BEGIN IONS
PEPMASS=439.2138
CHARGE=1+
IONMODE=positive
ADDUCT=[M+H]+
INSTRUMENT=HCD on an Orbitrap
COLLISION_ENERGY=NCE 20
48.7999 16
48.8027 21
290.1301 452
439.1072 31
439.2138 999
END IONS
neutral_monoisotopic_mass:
438.2067
Molecular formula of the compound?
C24H27FN4O3
Parent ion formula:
C24H28FN4O3+
Inferred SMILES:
c1(CN2C(=O)NC3(CCN(CC(=O)NCCc4ccccc4)CC3)C2=O)ccc(F)cc1
